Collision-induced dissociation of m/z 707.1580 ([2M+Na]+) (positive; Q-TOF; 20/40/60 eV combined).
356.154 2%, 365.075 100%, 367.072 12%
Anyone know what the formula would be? C15H16F2N2O3S. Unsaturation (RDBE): 8.
